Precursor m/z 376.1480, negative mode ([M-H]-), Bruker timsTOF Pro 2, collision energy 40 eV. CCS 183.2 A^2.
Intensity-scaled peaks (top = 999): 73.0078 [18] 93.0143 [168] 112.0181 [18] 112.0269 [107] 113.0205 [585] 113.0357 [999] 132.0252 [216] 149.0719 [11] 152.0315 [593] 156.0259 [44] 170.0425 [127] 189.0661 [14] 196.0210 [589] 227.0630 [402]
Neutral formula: C19H21F2N3O3
Structural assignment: COc1c(C)cnc(CN(C)C(=O)CNC(=O)c2cc(F)cc(F)c2)c1C
